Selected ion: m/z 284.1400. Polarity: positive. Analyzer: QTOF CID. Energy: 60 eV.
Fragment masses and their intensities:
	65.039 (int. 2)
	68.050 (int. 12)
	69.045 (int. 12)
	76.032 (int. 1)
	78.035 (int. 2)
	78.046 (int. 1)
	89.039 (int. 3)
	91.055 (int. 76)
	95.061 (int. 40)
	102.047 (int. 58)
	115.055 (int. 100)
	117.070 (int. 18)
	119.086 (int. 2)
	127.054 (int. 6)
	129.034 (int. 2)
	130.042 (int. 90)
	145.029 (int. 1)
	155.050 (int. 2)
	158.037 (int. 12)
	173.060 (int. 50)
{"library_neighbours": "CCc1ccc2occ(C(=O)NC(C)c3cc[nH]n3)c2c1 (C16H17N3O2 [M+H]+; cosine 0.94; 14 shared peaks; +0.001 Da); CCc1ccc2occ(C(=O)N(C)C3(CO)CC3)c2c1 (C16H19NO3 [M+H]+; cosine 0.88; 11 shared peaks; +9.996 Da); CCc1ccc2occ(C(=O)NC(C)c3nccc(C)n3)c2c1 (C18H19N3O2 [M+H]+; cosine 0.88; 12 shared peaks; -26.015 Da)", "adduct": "[M+H]+", "formula": "C16H17N3O2", "precursor_ion": "C16H18N3O2+", "rdbe": "10", "smiles": "CCc1ccc2occ(C(=O)NCCc3cn[nH]c3)c2c1"}
